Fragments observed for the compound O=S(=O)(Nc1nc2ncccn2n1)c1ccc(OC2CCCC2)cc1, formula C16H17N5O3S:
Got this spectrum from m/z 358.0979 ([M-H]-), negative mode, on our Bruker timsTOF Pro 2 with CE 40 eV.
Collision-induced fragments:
119.037 100 C5H3N4-
225.065 28
289.029 20 C11H7N5O3S-
358.099 11 C16H16N5O3S-
133.040 8
